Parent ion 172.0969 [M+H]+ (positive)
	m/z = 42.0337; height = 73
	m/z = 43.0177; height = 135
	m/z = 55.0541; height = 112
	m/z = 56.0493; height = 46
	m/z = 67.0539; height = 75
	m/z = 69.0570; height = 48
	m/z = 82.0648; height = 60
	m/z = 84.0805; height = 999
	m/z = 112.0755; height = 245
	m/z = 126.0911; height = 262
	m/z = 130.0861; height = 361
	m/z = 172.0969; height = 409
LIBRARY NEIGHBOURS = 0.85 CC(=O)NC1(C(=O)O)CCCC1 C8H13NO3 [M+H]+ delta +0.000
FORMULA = C8H13NO3
PRECURSOR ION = C8H14NO3+
NEUTRAL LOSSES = C2H2O (ketene) to 130.0861, CH2O2 (formic acid (or H2O + CO)) to 126.0911
RDBE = 3
SMILES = CC(=O)N1CCC(C)(C(=O)O)C1
NAME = 1-acetyl-3-methylpyrrolidine-3-carboxylic acid
INSTRUMENT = Orbitrap ID-X, MSn scans merged into one pseudo-MS2
COLLISION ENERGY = NCE 20/30/40/60 merged
